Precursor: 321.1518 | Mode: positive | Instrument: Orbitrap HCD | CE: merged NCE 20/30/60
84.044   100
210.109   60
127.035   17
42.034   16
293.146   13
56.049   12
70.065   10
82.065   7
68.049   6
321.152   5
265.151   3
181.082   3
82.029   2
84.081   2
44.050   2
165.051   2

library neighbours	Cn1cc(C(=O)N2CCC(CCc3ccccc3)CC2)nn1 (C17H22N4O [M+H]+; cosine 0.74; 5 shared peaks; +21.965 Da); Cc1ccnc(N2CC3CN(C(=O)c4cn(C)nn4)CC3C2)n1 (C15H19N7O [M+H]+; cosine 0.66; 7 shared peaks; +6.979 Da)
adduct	[M+H]+
neutral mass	320.1449
formula	C16H18F2N4O
smiles	Cn1cc(C(=O)N2CCC(Cc3ccc(F)c(F)c3)CC2)nn1
